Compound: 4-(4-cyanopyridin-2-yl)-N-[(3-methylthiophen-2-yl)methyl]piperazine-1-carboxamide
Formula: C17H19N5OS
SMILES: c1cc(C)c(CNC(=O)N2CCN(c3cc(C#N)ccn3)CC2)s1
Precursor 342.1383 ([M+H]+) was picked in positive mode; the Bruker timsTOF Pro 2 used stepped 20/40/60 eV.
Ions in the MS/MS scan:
- +++ [> 30 %]: 111.027
- ++ [5–30 %]: 215.091	78.048	77.041
- + [≤ 5 %]: 190.117	189.112	187.098	173.082	146.069	119.058	92.049	84.081
CCS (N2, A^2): 171.0
